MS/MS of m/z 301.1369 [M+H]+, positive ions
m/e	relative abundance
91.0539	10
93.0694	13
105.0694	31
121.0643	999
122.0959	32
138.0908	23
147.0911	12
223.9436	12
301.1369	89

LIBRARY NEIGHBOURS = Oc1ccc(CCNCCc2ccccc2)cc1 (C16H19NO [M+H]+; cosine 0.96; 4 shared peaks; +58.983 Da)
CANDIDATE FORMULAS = C17H20N2OS (0.0 ppm), C16H22ClFO2 (+1.3 ppm), C12H15F3N6 (-4.7 ppm); 15 CHNOPSFCl formulas within 5 ppm
FORMULA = C17H20N2OS
FRAGMENTS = 122.0959 C8H12N+, 121.0643 C8H9O+, 105.0694 C8H9+
NAME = Thiourea, 1-(2-methoxybenzyl)-3-phenethyl-
SMILES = COc1ccccc1CNC(=S)NCCc1ccccc1
INSTRUMENT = Orbitrap ID-X
COLLISION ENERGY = 20% (normalized)
